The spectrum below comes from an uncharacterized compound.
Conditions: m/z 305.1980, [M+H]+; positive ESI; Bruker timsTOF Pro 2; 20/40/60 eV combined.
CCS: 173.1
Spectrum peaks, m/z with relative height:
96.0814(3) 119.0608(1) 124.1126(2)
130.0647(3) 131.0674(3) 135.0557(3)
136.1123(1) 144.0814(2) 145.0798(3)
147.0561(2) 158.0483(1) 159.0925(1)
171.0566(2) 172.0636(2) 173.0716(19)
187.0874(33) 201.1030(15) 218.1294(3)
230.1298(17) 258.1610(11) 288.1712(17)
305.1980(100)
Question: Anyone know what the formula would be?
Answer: C16H24N4O2
Question: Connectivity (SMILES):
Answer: CC(O)(CN)CN1CCC(n2c(=O)[nH]c3ccccc32)CC1
